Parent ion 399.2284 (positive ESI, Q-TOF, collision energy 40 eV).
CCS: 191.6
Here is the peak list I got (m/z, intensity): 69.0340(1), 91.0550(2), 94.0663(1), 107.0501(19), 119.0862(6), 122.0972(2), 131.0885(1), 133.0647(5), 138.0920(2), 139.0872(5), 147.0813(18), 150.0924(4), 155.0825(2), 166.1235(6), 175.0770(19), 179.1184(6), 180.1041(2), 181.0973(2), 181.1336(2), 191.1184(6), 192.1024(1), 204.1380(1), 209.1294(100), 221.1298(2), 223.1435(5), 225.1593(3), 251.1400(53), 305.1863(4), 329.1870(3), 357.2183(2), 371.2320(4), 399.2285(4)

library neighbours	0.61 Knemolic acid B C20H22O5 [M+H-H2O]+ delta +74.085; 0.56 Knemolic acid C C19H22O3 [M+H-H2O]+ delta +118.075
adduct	[M+H]+
neutral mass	398.2206
candidate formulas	C23H30N2O4 (+1.4 ppm), C22H35ClO4 (-3.2 ppm), C15H35ClN6O2S (-4.9 ppm), C14H29F3N8S (+5.8 ppm); 68 CHNOPSFCl formulas within 10 ppm
formula	C23H30N2O4
precursor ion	C23H31N2O4+
smiles	CC(=O)N1CC2(CCN(C(=O)C3(Cc4ccc(O)cc4)CC3)CC2)C2COCC21
